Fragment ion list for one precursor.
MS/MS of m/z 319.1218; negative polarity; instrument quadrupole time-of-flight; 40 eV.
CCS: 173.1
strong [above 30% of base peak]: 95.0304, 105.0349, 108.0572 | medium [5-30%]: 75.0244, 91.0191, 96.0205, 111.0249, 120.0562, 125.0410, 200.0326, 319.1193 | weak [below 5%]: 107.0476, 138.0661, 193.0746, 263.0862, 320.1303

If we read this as [M-H]-, the neutral should be 319.1218 + 1.0073 = 320.1291 Da.
Elemental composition C15H17FN4O3 (+1.9 ppm, RDBE 9), picked from 49 formulas within 10 ppm.
Top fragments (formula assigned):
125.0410 C7H6FO-, loss of C8H10N4O2
111.0249 C6H4FO-, loss of C9H12N4O2
108.0572 C5H6N3-, loss of C10H10FNO3
105.0349 C7H5O-, loss of C8H11FN4O2
96.0205 C3H2N3O-, loss of C12H14FNO2
95.0304 C6H4F-, loss of C9H12N4O3
91.0191 C6H3O-, loss of C9H13FN4O2
What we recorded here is 2-fluoro-3-methoxy-N-{[(2S,3S)-2-(1H-1,2,4-triazol-5-yl)oxolan-3-yl]methyl}benzamide, with formula C15H17FN4O3 and SMILES Fc1c(OC)cccc1C(=O)NCC1CCOC1c1ncn[nH]1.
